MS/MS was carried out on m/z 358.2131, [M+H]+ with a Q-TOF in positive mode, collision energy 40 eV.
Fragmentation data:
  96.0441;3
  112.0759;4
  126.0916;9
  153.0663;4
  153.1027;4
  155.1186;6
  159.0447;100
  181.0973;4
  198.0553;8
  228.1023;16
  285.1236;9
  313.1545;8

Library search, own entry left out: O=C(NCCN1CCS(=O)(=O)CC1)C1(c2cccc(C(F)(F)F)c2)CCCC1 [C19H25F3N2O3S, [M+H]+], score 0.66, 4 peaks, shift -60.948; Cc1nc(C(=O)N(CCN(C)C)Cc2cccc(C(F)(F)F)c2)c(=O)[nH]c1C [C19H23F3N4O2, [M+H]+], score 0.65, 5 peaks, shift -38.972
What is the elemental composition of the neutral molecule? C20H27N3O3
What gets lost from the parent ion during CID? C2H7N (dimethylamine or ethylamine) to 313.1545
Inferred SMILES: CN(C)Cc1c(C(=O)N2CCC(N3CCOCC3)C2)oc2ccccc12
